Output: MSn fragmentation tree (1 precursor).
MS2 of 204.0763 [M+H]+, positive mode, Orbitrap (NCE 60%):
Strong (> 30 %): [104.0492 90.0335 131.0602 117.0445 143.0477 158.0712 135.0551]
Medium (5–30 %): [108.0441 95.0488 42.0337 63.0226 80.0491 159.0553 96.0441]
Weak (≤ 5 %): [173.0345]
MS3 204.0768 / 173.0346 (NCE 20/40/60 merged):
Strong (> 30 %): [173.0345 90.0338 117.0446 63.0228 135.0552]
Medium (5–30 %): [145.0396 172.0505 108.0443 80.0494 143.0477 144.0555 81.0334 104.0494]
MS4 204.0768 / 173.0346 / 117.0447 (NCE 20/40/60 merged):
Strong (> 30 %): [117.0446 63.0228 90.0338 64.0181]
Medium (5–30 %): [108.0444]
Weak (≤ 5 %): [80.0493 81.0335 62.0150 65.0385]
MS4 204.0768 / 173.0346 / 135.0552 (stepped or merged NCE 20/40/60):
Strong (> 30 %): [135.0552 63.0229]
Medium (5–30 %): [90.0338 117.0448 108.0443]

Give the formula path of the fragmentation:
C10H10N3O2+, minus CH5N gives C9H5N2O2+, minus C2O2 gives C7H5N2+
Q: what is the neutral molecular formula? C10H9N3O2
Structure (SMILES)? Cn1cc(-c2ncccc2C(=O)O)cn1
